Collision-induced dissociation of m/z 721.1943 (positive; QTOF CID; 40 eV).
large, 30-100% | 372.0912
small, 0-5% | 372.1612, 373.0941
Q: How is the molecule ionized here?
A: [2M+Na]+
Q: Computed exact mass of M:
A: 349.1016
Q: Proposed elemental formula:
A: C17H20ClN3OS
